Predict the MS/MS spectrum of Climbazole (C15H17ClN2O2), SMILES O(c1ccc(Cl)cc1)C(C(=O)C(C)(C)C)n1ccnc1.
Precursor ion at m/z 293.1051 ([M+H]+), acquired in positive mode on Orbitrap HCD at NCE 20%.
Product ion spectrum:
strong (>30%): 197.073 [C11H14ClO+] 293.105 [C15H18ClN2O2+] 69.070 [C5H9+]
medium (5-30%): 57.070 [C4H9+] 115.075 [C6H11O2+] 166.110 [C9H14N2O+] 141.010 [C7H6ClO+] 43.018 225.068 [C12H14ClO2+] 129.010 [C6H6ClO+] 137.107 [C8H13N2+]
weak (<5%): 109.039 [C5H5N2O+] 82.052 [C4H6N2+] 155.026 41.039 [C3H5+]
